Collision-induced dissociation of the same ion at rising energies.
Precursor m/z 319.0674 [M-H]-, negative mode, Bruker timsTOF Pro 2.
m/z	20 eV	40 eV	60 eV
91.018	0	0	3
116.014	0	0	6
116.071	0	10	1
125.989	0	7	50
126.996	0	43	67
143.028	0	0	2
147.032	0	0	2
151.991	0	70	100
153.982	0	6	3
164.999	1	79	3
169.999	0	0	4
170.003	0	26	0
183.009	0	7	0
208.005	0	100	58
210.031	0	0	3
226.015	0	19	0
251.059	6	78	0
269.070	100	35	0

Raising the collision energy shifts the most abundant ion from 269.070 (C12H14ClN2O3-) to 151.991 (C7H3ClNO-).
- Suggest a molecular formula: C13H15ClF2N2O3
- Structure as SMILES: CC(C)C(NC(=O)c1cc(Cl)ccc1OC(F)F)C(N)=O
